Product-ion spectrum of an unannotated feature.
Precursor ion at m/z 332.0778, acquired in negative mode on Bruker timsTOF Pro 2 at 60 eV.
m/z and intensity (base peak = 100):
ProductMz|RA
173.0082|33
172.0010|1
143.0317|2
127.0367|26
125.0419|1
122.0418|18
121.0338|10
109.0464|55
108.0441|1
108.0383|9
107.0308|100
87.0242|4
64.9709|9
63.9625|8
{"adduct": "[M-H]-", "neutral_mass": "333.0846", "precursor_ion": "C14H16F2NO4S-", "fragments": "173.0082 C7H6FO2S-, 127.0367 C7H5F2-, 109.0464 C7H6F-", "formula": "C14H17F2NO4S", "rdbe": "6", "groups": "carboxylic acid; sulfonamide; benzene ring; piperidine; aryl fluoride", "name": "2-[1-(2,4-difluoro-5-methylbenzenesulfonyl)piperidin-2-yl]acetic acid", "smiles": "C1CCN(S(=O)(=O)c2cc(C)c(F)cc2F)C(CC(=O)O)C1"}
